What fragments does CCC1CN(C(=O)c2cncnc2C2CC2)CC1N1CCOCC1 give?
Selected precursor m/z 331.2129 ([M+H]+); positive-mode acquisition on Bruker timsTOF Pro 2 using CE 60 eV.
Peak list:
92.0501(1.00) 100.0761(0.15) 118.0532(0.15) 119.0609(0.56) 120.0473(0.39) 147.0563(0.87) 148.0546(0.16)
